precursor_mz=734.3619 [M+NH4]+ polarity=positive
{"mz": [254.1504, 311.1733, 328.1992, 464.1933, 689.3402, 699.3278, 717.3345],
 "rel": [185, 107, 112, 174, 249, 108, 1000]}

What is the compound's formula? C36H44N8O8. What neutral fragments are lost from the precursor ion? H3N (ammonia from the adduct) to 717.3345; CH3NO (formamide (or NH3 + CO)) to 689.3402. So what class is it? Amino acids, peptides, and analogues. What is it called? Cyclo(glycyltryptophylprolylglycylvalylglycyltyrosyl). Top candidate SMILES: CC(C)C1NC(=O)CNC(=O)C2CCCN2C(=O)C(Cc2c[nH]c3ccccc23)NC(=O)CNC(=O)C(Cc2ccc(O)cc2)NC(=O)CNC1=O. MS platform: Orbitrap ID-X. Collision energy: NCE 20.
